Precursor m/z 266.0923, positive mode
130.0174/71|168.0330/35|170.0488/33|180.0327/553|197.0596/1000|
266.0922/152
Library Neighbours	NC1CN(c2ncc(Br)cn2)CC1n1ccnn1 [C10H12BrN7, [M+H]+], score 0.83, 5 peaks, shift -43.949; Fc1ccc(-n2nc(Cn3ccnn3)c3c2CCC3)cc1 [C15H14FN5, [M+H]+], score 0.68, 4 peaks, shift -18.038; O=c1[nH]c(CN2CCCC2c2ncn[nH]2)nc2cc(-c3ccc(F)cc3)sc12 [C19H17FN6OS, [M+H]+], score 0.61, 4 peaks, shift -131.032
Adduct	[M+H]+
Candidate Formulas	C10H12ClN7 (+2.8 ppm), C7H15F4N3OS (-8.2 ppm), C13H10F3N3 (+8.8 ppm); 24 CHNOPSFCl formulas within 10 ppm
Formula	C10H12ClN7
Groups	primary amine; pyrrolidine; pyrimidine; aryl chloride
Smiles	NC1CN(c2ncc(Cl)cn2)CC1n1ccnn1
Name	(3R,4S)-1-(5-chloropyrimidin-2-yl)-4-(1H-1,2,3-triazol-1-yl)pyrrolidin-3-amine
Instrument	Bruker timsTOF Pro 2
Collision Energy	20 eV
Ccs	161.5
